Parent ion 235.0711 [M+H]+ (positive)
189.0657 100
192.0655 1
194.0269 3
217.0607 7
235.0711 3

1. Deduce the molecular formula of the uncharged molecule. C11H10N2O4
2. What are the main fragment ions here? 217.0607 C11H9N2O3+, 189.0657 C10H9N2O2+
3. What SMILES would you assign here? C(=O)(O)Cn1ncc2ccc(OC)cc2c1=O
4. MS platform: Orbitrap ID-X
5. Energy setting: NCE 20
